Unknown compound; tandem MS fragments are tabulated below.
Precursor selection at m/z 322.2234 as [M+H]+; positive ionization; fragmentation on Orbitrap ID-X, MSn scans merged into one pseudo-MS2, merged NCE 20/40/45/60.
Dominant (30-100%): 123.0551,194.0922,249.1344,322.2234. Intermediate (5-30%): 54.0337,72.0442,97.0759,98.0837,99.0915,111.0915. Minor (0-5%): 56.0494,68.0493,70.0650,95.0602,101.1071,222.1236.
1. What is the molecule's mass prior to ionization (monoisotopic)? 321.2165
2. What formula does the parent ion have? C16H28N5O2+
3. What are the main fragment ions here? 249.1344 C12H17N4O2+, 194.0922 C9H12N3O2+, 123.0551 C6H7N2O+, 99.0915 C5H11N2+, 98.0837 C5H10N2+, 97.0759 C5H9N2+, 72.0442 C3H6NO+, 54.0337 C3H4N+
4. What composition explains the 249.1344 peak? C12H17N4O2+
5. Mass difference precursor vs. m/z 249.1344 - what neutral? C4H11N
6. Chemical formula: C16H27N5O2
7. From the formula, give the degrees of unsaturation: 6
8. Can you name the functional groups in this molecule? amide, tertiary amine, piperazine, pyrazole
9. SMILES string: N1(C)CCN(C(=O)c2cc(C)n(CC(=O)NCC(C)C)n2)CC1
